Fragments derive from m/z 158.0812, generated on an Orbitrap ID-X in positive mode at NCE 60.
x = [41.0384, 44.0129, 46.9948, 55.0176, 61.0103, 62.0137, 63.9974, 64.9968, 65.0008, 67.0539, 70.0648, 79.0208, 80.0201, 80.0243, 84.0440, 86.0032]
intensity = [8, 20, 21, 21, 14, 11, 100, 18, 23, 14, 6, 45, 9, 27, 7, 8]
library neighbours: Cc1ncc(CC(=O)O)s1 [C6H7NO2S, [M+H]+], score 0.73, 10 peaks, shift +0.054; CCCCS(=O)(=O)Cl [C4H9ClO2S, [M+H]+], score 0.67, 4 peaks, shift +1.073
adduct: [M+H]+
formula: C7H11NO3
rdbe: 3
class: Organoheterocyclic compounds / Pyrrolidines
smiles: O=C(O)CCC1CCC(=O)N1
